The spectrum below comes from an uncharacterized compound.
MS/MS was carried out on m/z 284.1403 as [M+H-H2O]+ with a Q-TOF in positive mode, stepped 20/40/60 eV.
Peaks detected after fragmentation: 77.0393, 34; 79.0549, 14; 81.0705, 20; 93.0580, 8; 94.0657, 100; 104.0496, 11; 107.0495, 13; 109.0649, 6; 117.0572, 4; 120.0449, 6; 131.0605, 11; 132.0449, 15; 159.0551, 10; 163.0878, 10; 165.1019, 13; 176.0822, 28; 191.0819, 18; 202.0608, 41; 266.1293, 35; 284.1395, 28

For [M+H-H2O]+ the neutral molecule weighs 284.1403 + 17.0033 = 301.1436.
Only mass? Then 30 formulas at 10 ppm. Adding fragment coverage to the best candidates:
C13H20FN3O4 -0.7 ppm, 87%
C16H19N3O3 +3.1 ppm, 100%
C11H20ClN7O +6.0 ppm, 90%
C10H20N7O2P +6.6 ppm, 100%
C9H16FN9O2 +8.3 ppm, 95%
Tie-break: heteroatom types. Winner C16H19N3O3 (+3.1 ppm, RDBE 9); runner-up C10H20N7O2P needs more element kinds.
Working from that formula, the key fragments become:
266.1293 C16H16N3O+, loss of water (H2O)
202.0608 C10H8N3O2+, loss of C6H10
176.0822 C9H10N3O+, loss of C7H8O
94.0657 C6H8N+, loss of C10H10N2O2
77.0393 C6H5+, loss of C10H13N3O2; phenyl
Candidate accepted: c1cccc(NC(=O)Cc2noc(CC3(O)CCCC3)n2)c1, C16H19N3O3.
